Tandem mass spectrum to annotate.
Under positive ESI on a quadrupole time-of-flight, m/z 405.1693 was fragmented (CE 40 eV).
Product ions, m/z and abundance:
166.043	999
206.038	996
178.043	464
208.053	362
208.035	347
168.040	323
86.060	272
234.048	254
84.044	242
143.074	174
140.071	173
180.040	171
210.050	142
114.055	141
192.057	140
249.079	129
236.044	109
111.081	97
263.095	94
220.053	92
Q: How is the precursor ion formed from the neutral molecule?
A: [M+H]+
Q: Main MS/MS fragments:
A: 143.074 C10H9N+; 140.071 C7H10NO2+; 114.055 C5H8NO2+; 86.060 C4H8NO+; 84.044 C4H6NO+
Q: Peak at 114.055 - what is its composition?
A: C5H8NO2+
Q: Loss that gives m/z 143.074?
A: C10H17ClN3O3
Q: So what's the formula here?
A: C20H25ClN4O3
Q: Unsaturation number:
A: 10
Q: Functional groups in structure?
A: amide; benzene ring; morpholine; aryl chloride
Q: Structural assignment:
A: CCc1c(C(=O)N2CCOCC2CC2CCCO2)nnn1-c1cccc(Cl)c1
